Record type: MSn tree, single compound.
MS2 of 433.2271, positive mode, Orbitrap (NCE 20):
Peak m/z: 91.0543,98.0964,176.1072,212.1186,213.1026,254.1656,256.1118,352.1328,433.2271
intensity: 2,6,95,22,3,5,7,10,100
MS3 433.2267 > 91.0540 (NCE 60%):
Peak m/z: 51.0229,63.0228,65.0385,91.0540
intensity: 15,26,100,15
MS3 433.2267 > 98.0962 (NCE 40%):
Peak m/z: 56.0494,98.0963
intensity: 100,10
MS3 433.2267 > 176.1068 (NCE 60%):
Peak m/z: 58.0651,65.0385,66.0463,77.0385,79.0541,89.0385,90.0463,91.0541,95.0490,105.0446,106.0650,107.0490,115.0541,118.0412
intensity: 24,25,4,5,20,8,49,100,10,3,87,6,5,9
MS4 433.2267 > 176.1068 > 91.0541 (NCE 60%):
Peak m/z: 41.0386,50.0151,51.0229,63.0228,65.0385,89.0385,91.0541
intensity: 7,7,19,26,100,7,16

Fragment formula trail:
C22H33N4O3S+ -(C15H26N4O3S)-> C7H7+
C22H33N4O3S+ -(C16H21N3O3S)-> C6H12N+
C22H33N4O3S+ -(C11H19N3O2S)-> C11H14NO+ -(C4H7NO)-> C7H7+
{"adduct": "[M+H]+", "formula": "C22H32N4O3S", "name": "4-({3,5-DIMETHYL-4-[(4-METHYLPIPERIDIN-1-YL)SULFONYL]-1H-PYRAZOL-1-YL}METHYL)-N-(PROPAN-2-YL)BENZAMIDE", "smiles": "Cc1nn(Cc2ccc(C(=O)NC(C)C)cc2)c(C)c1S(=O)(=O)N1CCC(C)CC1"}
